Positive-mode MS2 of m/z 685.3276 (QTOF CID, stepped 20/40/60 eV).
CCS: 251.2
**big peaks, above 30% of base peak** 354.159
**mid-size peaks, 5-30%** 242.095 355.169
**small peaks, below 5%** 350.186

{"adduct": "[2M+Na]+", "formula": "C18H22FN3O2"}
